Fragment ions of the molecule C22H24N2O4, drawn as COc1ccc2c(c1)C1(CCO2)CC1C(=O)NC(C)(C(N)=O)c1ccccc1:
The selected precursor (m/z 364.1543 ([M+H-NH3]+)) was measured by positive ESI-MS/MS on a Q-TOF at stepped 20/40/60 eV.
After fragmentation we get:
**low** 124.0521	146.0730	147.0443	159.0450	161.0962	168.0574	173.0599	184.0529	199.0760
**mid** 128.0628	129.0701	157.0653	161.0601	174.0680	189.0919	336.1601
**high** 120.0814	217.0863
